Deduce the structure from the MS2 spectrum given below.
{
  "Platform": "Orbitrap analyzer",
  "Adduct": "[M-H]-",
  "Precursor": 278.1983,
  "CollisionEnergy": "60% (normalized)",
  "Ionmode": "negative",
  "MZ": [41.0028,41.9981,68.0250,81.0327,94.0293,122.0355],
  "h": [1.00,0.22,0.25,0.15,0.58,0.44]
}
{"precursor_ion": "C14H24N5O-", "fragments": "122.0355 C5H4N3O-; 94.0293 C5H4NO-; 41.0028 C2HO-", "formula": "C14H25N5O", "rdbe": "5", "groups": "amide; tertiary amine; piperazine", "smiles": "CC(C)CC1CN(C)CCN1C(=O)CCc1cn[nH]n1"}
